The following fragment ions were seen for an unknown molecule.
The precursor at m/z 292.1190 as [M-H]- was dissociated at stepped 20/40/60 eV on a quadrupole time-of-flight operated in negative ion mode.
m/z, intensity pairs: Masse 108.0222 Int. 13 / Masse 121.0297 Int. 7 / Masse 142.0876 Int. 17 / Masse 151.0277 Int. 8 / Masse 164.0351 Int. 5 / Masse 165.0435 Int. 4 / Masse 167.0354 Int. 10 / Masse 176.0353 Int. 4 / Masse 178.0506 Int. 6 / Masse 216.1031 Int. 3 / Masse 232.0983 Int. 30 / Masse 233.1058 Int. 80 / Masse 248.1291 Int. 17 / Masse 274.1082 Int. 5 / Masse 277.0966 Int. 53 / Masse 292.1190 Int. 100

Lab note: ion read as [M-H]-, so M = 292.1190 + 1.0073 = 293.1263 Da.
Only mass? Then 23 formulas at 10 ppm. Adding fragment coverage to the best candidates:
C15H19NO5 -0.2 ppm, 100%
C13H21F2NO2S +0.6 ppm, 99%
C8H19N7O3S -2.5 ppm, 98%
C10H20ClN5O3 +2.8 ppm, 92%
C9H20N5O4P +3.4 ppm, 95%
Chosen: C15H19NO5. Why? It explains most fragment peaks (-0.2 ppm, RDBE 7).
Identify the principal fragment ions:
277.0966 C14H15NO5-, loss of a methyl radical (CH3)
248.1291 C14H18NO3-, loss of carbon dioxide (CO2)
233.1058 C13H15NO3-, loss of C2H3O2
232.0983 C13H14NO3-, loss of acetic acid (C2H4O2)
142.0876 C7H12NO2-, loss of C8H6O3
Likely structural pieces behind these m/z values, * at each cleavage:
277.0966 *Oc1ccc(O)c(C(=O)N2CCC(CC(=O)O)CC2)c1
248.1291 *CC1CCN(C(=O)c2cc(OC)ccc2O)CC1
233.1058 *C1CCN(C(=O)c2cc(OC)ccc2O)CC1
232.0983 *C1CCN(C(=O)c2cc(OC)ccc2O)CC1
The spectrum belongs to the C15H19NO5 compound COc1ccc(O)c(C(=O)N2CCC(CC(=O)O)CC2)c1.
